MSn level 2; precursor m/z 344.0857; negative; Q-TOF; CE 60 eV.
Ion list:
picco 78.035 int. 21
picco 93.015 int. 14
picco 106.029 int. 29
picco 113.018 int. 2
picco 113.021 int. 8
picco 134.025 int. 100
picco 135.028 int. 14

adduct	[M-H]-
formula	C17H13F2N3O3
precursor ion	C17H12F2N3O3-
groups	amide; benzene ring; aryl fluoride
smiles	Cc1noc(COc2ccc(NC(=O)c3cc(F)ccc3F)cc2)n1
name	2,5-difluoro-N-{4-[(3-methyl-1,2,4-oxadiazol-5-yl)methoxy]phenyl}benzamide
